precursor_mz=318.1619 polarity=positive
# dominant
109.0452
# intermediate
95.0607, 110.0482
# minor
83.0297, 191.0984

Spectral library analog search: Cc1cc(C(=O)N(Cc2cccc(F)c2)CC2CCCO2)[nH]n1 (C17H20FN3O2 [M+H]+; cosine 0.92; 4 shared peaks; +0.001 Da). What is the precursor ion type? [M+H]+. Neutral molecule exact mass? 317.1540. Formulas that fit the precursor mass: C18H24NO2P (+0.5 ppm), C17H20FN3O2 (+2.1 ppm), C11H22F3N3O4 (-5.1 ppm), C12H18F3N7 (-9.3 ppm); 29 CHNOPSFCl formulas within 10 ppm. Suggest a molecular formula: C17H20FN3O2. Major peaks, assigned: 109.0452 C7H6F+. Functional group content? amide, benzene ring, imidazole, aryl fluoride. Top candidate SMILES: Cc1nc(C(=O)N(Cc2ccc(F)cc2)C2CCOCC2)c[nH]1. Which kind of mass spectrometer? Bruker timsTOF Pro 2. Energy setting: 40 eV. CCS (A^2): 179.7.
